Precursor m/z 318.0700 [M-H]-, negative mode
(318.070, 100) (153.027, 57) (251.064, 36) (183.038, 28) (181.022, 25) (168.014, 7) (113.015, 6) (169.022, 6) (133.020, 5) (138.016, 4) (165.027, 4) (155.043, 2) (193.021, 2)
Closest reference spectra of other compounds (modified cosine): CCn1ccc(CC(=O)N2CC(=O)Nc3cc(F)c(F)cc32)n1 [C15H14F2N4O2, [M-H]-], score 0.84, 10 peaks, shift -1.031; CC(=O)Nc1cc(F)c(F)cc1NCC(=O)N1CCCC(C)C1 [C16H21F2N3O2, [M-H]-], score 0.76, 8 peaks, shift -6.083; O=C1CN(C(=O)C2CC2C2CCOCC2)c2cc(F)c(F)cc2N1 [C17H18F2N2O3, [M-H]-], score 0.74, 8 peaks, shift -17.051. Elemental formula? C15H11F2N3O3. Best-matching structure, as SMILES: O=C1CN(C(=O)c2ncoc2C2CC2)c2cc(F)c(F)cc2N1. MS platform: Bruker timsTOF Pro 2. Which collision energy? stepped 20/40/60 eV. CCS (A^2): 174.9.
